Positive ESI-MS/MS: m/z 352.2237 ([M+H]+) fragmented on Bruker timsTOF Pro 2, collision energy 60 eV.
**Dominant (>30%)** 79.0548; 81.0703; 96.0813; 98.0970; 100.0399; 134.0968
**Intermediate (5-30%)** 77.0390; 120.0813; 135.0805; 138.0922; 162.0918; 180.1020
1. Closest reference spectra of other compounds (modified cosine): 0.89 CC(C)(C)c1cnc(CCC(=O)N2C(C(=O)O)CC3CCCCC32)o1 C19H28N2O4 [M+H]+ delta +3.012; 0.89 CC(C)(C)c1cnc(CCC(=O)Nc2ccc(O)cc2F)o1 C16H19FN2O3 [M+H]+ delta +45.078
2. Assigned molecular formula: C18H29N3O4
3. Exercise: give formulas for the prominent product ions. 98.0970 C6H12N+; 96.0813 C6H10N+; 81.0703 C6H9+
4. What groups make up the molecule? amide, alcohol, piperidine
5. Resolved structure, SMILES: CNC(=O)CC1(O)CCCN(C(=O)CCc2ncc(C(C)(C)C)o2)C1
6. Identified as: 2-{1-[3-(5-tert-butyl-1,3-oxazol-2-yl)propanoyl]-3-hydroxypiperidin-3-yl}-N-methylacetamide
